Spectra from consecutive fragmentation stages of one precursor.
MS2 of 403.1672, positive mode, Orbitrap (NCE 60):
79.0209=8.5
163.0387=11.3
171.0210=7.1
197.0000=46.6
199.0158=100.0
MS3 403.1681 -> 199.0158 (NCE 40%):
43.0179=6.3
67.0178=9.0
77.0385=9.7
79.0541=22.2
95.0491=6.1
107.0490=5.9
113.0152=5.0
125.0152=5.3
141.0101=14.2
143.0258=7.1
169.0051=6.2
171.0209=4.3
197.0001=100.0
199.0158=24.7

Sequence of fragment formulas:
C23H28ClO4+ -(C14H20O)-> C9H8ClO3+
What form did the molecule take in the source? [M+H]+
Molecular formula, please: C23H27ClO4
Report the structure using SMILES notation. CC(C=CC1(C)C(C)C=CC(=O)C1C)=CCc1c(O)c(Cl)c(C)c(C=O)c1O
Which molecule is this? Ilicicolin E
It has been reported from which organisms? Neonectria ditissima
